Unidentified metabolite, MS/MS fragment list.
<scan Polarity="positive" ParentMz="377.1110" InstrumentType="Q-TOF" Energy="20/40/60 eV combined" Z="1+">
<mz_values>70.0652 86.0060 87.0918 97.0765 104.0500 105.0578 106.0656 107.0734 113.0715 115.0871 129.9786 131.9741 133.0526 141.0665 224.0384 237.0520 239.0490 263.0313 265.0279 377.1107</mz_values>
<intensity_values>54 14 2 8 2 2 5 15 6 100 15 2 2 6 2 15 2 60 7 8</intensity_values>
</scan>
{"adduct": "[M+H]+", "precursor_ion": "C17H21N4O2S2+", "formula": "C17H20N4O2S2", "rdbe": "10", "groups": "lactam; urea; benzene ring; thiazole", "smiles": "C(=O)(Nc1ccc(Sc2nc(C)cs2)cc1C)NC1CCCNC1=O"}
